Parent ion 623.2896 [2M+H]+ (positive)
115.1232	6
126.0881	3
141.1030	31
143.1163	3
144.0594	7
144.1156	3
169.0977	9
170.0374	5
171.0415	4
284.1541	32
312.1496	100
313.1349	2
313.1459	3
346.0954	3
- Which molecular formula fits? C13H21N5O2S
- Which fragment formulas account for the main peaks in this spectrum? 284.1541 C12H22N5OS+; 170.0374 C6H8N3OS+; 144.0594 C5H10N3S+; 141.1030 C7H13N2O+; 115.1232 C6H15N2+
- Which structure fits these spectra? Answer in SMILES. CC(C)c1nnc(NC(=O)N2CCNC(=O)C2C(C)C)s1
- Instrument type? Bruker timsTOF Pro 2
- Energy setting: 40 eV
- Collision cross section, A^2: 244.7
